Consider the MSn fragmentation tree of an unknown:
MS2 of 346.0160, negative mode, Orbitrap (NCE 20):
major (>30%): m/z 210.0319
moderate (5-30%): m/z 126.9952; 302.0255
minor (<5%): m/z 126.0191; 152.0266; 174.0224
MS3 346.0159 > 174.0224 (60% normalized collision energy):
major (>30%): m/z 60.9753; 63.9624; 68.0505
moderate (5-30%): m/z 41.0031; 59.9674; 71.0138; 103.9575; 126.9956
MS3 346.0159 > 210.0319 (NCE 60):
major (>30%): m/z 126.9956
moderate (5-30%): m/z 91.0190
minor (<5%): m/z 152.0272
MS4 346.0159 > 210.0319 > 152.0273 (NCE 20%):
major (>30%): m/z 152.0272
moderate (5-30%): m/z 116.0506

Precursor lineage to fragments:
C13H13ClNO6S- -(C7H5ClO3)-> C6H8NO3S-
C13H13ClNO6S- -(C3H4O4S)-> C10H9ClNO2- -(C2H2O2)-> C8H7ClN-
State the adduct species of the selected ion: [M-H]-. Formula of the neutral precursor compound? C13H14ClNO6S. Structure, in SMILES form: O=C(O)C1CS(=O)(=O)CCN1C(=O)COc1ccccc1Cl.
